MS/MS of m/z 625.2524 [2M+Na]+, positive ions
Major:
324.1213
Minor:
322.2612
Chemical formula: C17H19NO4. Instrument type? Bruker timsTOF Pro 2. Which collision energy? 20 eV. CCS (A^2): 243.5.
